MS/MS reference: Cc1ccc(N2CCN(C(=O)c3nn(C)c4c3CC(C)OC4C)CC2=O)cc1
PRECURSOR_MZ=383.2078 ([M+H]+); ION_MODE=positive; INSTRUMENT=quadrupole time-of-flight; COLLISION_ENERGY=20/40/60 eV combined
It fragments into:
• 193.0978 <1.00> "C10H13N2O2+"
• 149.0716 <0.68> "C8H9N2O+"
• 383.2081 <0.47> "C21H27N4O3+"
• 236.1400 <0.09> "C12H18N3O2+"
• 192.1137 <0.04> "C10H14N3O+"
• 295.1917 <0.04> "C18H23N4+"
• 148.0877 <0.02> "C8H10N3+"
